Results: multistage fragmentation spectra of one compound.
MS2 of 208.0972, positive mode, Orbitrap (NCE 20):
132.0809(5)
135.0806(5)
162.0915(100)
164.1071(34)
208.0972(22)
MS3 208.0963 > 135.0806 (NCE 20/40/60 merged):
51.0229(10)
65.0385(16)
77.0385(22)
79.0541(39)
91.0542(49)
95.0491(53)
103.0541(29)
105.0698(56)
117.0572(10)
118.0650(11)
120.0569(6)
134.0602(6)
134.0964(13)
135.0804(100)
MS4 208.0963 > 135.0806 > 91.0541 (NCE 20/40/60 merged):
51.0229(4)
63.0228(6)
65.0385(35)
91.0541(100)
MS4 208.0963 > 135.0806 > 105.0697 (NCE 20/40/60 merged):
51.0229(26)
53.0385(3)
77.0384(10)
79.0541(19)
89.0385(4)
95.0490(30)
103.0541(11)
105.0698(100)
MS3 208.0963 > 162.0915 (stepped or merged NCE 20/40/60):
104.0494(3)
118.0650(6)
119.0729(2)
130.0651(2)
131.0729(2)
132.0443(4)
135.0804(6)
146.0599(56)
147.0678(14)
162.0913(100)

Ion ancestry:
C11H14NO3+ -(C2H3NO2)-> C9H11O+ -(C2H4O)-> C7H7+
C11H14NO3+ -(C2H3NO2)-> C9H11O+ -(CH2O)-> C8H9+
C11H14NO3+ -(CH2O2)-> C10H12NO+
{"adduct": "[M+H]+", "formula": "C11H13NO3", "smiles": "COc1cccc2c1CCNC2C(=O)O"}
